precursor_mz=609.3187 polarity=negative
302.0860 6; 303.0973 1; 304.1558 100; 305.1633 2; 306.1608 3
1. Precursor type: [2M-H]-
2. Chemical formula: C17H23NO4
3. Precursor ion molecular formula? C34H45N2O8-
4. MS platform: Bruker timsTOF Pro 2
5. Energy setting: 20 eV
6. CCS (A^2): 244.1
